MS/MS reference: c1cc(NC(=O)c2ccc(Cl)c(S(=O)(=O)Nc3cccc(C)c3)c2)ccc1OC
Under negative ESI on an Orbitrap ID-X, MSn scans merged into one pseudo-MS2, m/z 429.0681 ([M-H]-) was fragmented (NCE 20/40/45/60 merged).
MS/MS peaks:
strong (>30%): 106.0662 [C7H8N-] 243.0358 244.0437 [C13H10NO2S-] 429.0679 [C21H18ClN2O4S-]
medium (5-30%): 179.0739 180.0818 [C13H10N-] 244.0169 [C13H7ClNO2-] 259.0040
